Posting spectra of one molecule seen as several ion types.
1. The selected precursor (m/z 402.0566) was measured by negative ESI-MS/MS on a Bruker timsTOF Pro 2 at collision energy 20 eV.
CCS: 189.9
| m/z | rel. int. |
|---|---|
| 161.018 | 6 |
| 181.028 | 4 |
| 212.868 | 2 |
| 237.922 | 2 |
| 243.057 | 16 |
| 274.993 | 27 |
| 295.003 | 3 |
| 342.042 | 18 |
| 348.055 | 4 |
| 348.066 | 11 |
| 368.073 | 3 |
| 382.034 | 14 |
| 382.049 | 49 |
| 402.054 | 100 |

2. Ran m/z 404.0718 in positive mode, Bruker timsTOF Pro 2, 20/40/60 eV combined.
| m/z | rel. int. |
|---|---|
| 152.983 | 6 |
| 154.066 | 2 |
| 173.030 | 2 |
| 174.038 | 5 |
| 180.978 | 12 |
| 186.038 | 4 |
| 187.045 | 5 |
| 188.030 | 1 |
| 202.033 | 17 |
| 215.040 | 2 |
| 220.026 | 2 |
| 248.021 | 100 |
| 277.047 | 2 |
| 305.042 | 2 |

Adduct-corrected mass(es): 403.0639 from 402.0566 as [M-H]-; 403.0645 from 404.0718 as [M+H]+.
- Formula: C16H16F3N3O2S2
- MS2 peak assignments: from the [M+H]+ precursor, 187.045 C11H9NS+; 186.038 C11H8NS+; 180.978 C8H5OS2+; 174.038 C10H8NS+; 152.983 C7H5S2+
- Structure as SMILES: O=C(CNC(=O)c1c(-n2cccc2)sc2c1CCSC2)NCC(F)(F)F
- Compound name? 2-{[2-(1H-pyrrol-1-yl)-4H,5H,7H-thieno[2,3-c]thiopyran-3-yl]formamido}-N-(2,2,2-trifluoroethyl)acetamide
